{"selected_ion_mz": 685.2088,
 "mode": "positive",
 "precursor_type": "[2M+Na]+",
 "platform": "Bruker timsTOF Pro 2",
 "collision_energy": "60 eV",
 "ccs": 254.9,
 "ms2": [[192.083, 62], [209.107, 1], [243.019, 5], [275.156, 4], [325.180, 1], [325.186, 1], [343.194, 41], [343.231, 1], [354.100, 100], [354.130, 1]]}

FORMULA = C15H17N5O2S
RDBE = 10
SMILES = CCn1cnnc1CCNC(=O)c1nc(-c2cccs2)oc1C
